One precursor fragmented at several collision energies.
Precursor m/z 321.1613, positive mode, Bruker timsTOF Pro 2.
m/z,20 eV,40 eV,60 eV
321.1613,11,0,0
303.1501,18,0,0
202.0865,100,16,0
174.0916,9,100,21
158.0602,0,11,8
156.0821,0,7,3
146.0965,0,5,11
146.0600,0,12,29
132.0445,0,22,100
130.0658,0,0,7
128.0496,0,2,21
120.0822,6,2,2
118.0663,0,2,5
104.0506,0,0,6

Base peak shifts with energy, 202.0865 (C12H12NO2+) first, then 132.0445 (C8H6NO+) at the top of the ramp.
Q: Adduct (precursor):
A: [M+H]+
Q: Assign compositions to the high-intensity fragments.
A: 303.1501 C17H20FN2O2+; 202.0865 C12H12NO2+; 174.0916 C11H12NO+; 158.0602 C10H8NO+; 146.0965 C10H12N+; 146.0600 C9H8NO+; 132.0445 C8H6NO+; 128.0496 C9H6N+
Q: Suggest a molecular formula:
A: C17H21FN2O3
Q: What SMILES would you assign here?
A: O=C(CCC1Cc2ccccc2NC1=O)N1CC(F)CC1CO
